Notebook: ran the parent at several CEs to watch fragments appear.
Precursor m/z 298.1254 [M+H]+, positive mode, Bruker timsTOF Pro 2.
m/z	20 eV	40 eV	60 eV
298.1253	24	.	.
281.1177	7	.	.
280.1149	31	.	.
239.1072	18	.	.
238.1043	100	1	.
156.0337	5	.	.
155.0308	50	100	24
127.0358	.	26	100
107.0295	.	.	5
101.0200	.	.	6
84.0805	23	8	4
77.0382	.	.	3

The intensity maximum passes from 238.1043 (C13H14F2NO+) at low energy to 127.0358 (C7H5F2+) at high energy.
- Which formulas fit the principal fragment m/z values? 280.1149 C15H16F2NO2+; 238.1043 C13H14F2NO+; 155.0308 C8H5F2O+; 127.0358 C7H5F2+; 84.0805 C5H10N+
- Neutral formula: C15H17F2NO3
- Structure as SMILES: N1(C(=O)c2ccc(C(F)F)cc2)CCCCC1CC(=O)O
